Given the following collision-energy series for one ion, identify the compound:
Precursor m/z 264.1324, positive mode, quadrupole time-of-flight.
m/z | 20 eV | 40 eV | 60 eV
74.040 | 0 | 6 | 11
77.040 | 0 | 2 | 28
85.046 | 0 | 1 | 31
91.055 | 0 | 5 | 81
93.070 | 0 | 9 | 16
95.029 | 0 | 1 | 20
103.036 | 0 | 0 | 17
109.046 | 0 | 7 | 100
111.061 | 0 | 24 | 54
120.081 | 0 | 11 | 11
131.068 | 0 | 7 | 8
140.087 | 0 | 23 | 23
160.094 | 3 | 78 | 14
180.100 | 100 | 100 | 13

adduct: [M+H]+
fragments: 180.100 C8H13F3N+; 160.094 C8H12F2N+; 140.087 C8H11FN+; 111.061 C7H8F+; 103.036 C5H5F2+; 93.070 C7H9+; 91.055 C7H7+; 85.046 C5H6F+
formula: C11H16F3N3O
smiles: Cc1noc(CN2CCC(C(F)(F)F)C2(C)C)n1
